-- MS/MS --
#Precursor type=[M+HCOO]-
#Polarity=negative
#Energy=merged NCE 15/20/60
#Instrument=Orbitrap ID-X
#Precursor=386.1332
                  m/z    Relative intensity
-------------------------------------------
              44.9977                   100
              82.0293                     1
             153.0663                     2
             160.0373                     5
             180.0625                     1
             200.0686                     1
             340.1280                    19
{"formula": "C16H18F3N3O2", "fragments": "340.1280 C16H17F3N3O2-, 160.0373 C7H5F3N-", "neutral_losses": "CH2O2 (formic acid from the adduct) to 340.1280", "groups": "amide, lactam, aniline nitrogen, benzene ring, piperazine, trifluoromethyl", "smiles": "O=C1CCC(C(=O)N2CCN(c3ccc(C(F)(F)F)cc3)CC2)N1"}
